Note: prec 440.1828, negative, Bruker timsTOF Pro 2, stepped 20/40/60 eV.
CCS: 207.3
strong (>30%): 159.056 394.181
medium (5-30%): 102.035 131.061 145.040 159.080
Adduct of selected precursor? [M+HCOO]-. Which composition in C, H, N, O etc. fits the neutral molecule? C22H25N3O4. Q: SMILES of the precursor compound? COc1ccccc1C(CNC(=O)Cn1cnc2ccccc2c1=O)OC(C)C.
